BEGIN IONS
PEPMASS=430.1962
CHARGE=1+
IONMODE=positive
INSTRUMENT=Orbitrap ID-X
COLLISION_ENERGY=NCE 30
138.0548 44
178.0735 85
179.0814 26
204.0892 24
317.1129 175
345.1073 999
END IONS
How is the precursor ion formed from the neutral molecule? [M+H]+
What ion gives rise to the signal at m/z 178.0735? C9H10N2O2+
Elemental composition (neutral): C22H27N3O6
Key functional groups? amide; tertiary amine; piperidine; piperazine; furan
Proposed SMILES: O=C(COc1coc(CN2CCN(C(=O)c3ccco3)CC2)cc1=O)N1CCCCC1
